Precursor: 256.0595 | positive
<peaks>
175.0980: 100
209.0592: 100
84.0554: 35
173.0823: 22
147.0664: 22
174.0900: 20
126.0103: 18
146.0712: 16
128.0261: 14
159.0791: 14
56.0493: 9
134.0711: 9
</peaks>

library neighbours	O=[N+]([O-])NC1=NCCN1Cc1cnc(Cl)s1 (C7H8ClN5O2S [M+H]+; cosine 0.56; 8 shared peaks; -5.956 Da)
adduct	[M+H]+
neutral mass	255.0523
formula	C9H10ClN5O2
fragments	209.0592 C9H10ClN4+; 175.0980 C9H11N4+; 174.0900 C9H10N4+; 173.0823 C9H9N4+; 147.0664 C7H7N4+; 146.0712 C8H8N3+; 126.0103 C6H5ClN+; 84.0554 C3H6N3+
class	Organonitrogen compounds / Guanidines
smiles	O=[N+]([O-])NC1=NCCN1Cc1ccc(Cl)nc1
name	Imidacloprid
instrument	Orbitrap ID-X
collision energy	NCE 60
